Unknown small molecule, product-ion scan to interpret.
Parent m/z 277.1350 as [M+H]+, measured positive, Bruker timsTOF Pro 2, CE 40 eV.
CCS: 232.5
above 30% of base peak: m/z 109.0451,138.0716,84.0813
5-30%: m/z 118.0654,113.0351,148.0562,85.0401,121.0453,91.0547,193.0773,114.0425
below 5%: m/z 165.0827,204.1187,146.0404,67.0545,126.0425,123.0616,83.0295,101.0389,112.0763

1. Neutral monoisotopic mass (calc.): 276.1274
2. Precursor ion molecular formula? C15H18FN2O2+
3. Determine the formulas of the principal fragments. 148.0562 C9H7FN+, 138.0716 C8H9FN+, 121.0453 C8H6F+, 118.0654 C8H8N+, 113.0351 C4H5N2O2+, 109.0451 C7H6F+, 85.0401 C3H5N2O+, 84.0813 C5H10N+
4. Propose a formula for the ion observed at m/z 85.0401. C3H5N2O+
5. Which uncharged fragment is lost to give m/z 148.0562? C6H11NO2
6. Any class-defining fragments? 109.0451 = fluorobenzyl; 91.0547 = benzyl/tropylium
7. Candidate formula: C15H17FN2O2
8. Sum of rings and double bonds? 8
9. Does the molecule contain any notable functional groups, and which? lactam; benzene ring; piperazine; aryl fluoride
10. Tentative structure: C=CCCC1NC(=O)C(Cc2cccc(F)c2)NC1=O
